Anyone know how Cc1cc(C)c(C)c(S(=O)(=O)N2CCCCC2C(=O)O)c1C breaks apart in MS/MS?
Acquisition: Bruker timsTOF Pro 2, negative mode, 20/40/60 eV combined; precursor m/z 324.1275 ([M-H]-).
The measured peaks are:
63.9629 90 O2S-
133.1025 215 C10H13-
197.0640 999 C10H13O2S-
324.1292 303 C16H22NO4S-
CCS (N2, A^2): 175.3
